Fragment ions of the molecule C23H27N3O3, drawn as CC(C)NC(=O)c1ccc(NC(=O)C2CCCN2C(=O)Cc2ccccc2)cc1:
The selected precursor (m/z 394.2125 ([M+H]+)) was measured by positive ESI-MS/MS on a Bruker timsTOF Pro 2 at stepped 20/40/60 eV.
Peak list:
335.1392[3],
216.1024[34],
188.1077[100],
179.1188[3],
120.0450[2],
91.0550[18],
70.0661[73]
